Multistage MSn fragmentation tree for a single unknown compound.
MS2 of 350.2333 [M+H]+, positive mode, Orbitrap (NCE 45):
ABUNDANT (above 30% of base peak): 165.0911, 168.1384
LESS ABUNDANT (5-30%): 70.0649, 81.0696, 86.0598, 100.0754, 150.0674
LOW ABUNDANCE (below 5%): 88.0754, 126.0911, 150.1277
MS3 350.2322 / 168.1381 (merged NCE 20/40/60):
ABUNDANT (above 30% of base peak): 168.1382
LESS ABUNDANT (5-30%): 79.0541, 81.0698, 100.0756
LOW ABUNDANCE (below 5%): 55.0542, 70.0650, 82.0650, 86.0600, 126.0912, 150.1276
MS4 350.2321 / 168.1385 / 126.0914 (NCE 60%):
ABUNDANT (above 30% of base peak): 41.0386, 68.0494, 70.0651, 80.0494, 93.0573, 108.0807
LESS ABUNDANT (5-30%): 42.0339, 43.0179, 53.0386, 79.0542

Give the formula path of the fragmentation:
C20H32NO4+, minus C10H14O3 gives C10H18NO+, minus C3H6 gives C7H12NO+
Formula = C20H31NO4
Class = Benzenoids > Phenols > Tyrosols and derivatives
Smiles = COc1ccc(CCOC2CCCCC2N2CCC(O)C2)cc1OC
Name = Vernakalant
